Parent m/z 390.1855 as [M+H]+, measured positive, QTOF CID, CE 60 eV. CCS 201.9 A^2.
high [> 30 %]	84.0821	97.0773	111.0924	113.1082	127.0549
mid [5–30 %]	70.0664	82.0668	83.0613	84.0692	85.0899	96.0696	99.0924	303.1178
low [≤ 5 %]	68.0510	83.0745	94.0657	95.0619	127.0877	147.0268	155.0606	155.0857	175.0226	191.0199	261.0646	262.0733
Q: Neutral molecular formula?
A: C20H27N3O3S
Q: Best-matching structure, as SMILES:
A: CC(C)NC(=O)C(C)N1CCN(S(=O)(=O)c2ccc3ccccc3c2)CC1
